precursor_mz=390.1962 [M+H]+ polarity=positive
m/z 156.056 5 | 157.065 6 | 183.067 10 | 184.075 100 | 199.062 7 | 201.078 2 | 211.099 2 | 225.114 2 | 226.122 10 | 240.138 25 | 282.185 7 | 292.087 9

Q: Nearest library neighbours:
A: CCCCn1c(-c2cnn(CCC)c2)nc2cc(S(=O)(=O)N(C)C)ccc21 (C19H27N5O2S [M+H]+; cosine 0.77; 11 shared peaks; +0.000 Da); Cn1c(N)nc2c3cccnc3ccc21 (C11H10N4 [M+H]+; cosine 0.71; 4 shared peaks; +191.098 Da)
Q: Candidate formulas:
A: C19H27N5O2S (+1.0 ppm), C17H32N3O3PS (-3.3 ppm), C24H24FN3O (-3.6 ppm), C16H25F2N5O4 (+3.8 ppm), C14H33FN3O4PS (-6.2 ppm); 76 CHNOPSFCl formulas within 10 ppm
Q: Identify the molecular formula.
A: C19H27N5O2S
Q: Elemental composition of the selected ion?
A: C19H28N5O2S+
Q: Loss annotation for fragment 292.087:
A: C7H14
Q: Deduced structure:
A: C(C)(C)n1cc(-c2nc3cc(S(=O)(=O)N(C)C)ccc3n2CCCC)cn1
Q: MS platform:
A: Bruker timsTOF Pro 2
Q: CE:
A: 60 eV
Q: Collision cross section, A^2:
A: 202.7
